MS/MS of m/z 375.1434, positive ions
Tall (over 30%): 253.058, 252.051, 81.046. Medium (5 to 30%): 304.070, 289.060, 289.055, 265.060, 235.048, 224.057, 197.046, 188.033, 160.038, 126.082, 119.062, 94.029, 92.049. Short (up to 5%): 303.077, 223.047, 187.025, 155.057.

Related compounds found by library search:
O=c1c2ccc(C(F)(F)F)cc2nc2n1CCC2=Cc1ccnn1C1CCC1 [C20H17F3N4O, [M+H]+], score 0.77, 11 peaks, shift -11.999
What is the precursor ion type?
[M+H]+
From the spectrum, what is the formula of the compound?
C19H17F3N4O
Annotate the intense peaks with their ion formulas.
265.060 C13H8F3N2O+, 253.058 C12H8F3N2O+, 252.051 C12H7F3N2O+, 235.048 C12H6F3N2+, 224.057 C11H7F3N2+, 223.047 C11H6F3N2+, 92.049 C6H6N+
Propose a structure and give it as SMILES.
CC(C)n1nccc1C=C1CCn2c1nc1cc(C(F)(F)F)ccc1c2=O
Which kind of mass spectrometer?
Bruker timsTOF Pro 2
CE:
60 eV
CCS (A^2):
193.4
